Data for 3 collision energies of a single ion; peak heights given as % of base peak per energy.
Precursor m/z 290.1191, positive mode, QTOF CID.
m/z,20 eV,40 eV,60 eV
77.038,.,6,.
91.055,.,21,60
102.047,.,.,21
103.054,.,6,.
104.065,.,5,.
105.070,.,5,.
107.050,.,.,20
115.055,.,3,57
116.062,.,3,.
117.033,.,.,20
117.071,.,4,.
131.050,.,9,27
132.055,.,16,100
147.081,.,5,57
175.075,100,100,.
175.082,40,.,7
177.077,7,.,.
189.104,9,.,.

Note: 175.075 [C11H11O2+] is the top peak at low CE, replaced by 132.055 [C9H8O+] once the energy is high.
ADDUCT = [M+H-NH3]+
FRAGMENTS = 175.075 C11H11O2+; 132.055 C9H8O+; 117.033 C8H5O+; 102.047 C5H7FO+
FORMULA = C16H19FN2O3
SMILES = COc1ccc(C(=O)N2CC(F)CC2C(N)=O)cc1C1CC1
